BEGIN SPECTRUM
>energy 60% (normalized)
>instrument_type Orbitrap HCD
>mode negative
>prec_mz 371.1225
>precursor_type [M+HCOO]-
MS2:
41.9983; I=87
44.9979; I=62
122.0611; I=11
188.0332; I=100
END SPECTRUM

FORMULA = C16H17F3N2O2
FRAGMENTS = 188.0332 C8H5F3NO-; 122.0611 C7H8NO-; 41.9983 CNO-
DIAGNOSTIC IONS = 41.9983 = cyanate
RDBE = 8
SMILES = Cn1cccc1C(O)CCNC(=O)c1cccc(C(F)(F)F)c1
